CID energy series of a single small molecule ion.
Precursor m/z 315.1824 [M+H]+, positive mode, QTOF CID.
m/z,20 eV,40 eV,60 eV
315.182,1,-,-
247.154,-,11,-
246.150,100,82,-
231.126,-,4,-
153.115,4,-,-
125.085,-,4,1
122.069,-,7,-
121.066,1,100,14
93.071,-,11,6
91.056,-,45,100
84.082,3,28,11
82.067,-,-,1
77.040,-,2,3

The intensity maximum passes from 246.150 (C15H20NO2+) at low energy to 91.056 (C7H7+) at high energy.
Annotate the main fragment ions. 246.150 C15H20NO2+, 121.066 C8H9O+, 93.071 C7H9+, 91.056 C7H7+, 84.082 C5H10N+
State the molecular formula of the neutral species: C17H22N4O2
Structure, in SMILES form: COc1ccccc1CCC(=O)N1CCCC1Cn1ccnn1
